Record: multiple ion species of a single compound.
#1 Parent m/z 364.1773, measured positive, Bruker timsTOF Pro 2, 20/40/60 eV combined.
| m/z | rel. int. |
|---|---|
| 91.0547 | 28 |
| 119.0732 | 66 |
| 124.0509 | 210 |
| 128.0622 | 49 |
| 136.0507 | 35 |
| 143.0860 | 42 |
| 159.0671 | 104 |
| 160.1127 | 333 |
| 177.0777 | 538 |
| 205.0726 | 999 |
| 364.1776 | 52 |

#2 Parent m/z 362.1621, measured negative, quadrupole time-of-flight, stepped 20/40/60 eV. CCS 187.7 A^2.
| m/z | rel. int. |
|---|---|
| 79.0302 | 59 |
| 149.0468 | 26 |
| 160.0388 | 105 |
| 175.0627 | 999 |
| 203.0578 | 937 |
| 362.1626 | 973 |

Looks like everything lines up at 363.1700 from 364.1773 as [M+H]+; 363.1694 from 362.1621 as [M-H]- neutral.
FORMULA	C20H21N5O2
FRAGMENTS	from the [M-H]- precursor, 203.0578 C9H7N4O2-; 175.0627 C8H7N4O-
SMILES	Cn1ncc2c(=O)[nH]c(CCC(=O)N3CC4CC4(c4ccccc4)C3)nc21
